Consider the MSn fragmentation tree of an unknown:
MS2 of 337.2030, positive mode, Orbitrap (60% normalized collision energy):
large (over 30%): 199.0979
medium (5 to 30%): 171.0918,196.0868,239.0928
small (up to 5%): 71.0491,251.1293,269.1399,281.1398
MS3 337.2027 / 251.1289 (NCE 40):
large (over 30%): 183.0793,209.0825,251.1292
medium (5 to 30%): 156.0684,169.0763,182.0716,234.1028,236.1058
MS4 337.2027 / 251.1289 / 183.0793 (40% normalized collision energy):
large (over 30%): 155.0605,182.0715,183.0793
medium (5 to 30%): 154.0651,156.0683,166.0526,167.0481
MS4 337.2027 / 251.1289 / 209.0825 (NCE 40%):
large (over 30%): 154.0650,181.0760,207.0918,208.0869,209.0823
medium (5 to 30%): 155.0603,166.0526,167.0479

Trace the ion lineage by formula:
C20H25N4O+, minus C5H10O gives C15H15N4+, minus C4H6N gives C11H9N3+
C20H25N4O+, minus C5H10O gives C15H15N4+, minus C3H6 gives C12H9N4+
adduct: [M+H]+
formula: C20H24N4O
smiles: CCCc1nc(-c2cc3ccc(C)cc3nc2NC2CCCC2)no1
